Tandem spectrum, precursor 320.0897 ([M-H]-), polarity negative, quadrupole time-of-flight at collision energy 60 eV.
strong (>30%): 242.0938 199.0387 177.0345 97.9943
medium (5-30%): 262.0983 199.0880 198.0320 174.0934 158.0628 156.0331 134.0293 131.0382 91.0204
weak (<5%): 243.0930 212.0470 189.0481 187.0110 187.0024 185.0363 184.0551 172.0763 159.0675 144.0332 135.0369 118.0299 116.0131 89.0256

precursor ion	C15H15FN3O2S-
formula	C15H16FN3O2S
rdbe	9
groups	amide; benzene ring; thiazole; aryl fluoride
smiles	n1ccsc1NC(=O)c1ccc(NC(=O)CC(C)C)c(F)c1
